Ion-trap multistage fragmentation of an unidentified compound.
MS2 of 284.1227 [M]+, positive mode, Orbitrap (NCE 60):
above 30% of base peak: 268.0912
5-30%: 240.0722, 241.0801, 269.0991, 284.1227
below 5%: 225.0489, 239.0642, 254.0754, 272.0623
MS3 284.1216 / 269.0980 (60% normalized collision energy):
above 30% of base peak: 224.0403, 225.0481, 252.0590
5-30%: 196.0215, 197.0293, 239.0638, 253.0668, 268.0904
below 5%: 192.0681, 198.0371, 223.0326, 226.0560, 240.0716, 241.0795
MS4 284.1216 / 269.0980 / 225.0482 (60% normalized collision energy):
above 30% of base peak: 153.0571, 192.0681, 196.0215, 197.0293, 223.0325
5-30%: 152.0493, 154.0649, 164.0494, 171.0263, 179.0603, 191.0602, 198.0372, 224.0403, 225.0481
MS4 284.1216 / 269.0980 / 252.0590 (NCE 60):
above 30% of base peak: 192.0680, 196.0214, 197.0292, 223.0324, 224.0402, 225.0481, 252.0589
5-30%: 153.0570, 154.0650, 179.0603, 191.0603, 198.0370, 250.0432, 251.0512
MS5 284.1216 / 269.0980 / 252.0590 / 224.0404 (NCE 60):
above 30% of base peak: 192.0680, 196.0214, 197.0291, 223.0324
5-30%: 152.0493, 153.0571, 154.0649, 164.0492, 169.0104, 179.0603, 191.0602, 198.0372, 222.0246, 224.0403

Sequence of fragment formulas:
C16H18N3S+, minus CH3 gives C15H15N3S+, minus C2H6N gives C13H9N2S+
C16H18N3S+, minus CH3 gives C15H15N3S+, minus CH5 gives C14H10N3S+, minus CH2N gives C13H8N2S+
Question: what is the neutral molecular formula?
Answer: C16H18N3S+
Question: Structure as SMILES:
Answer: CN(C)c1ccc2nc3ccc(=[N+](C)C)cc-3sc2c1
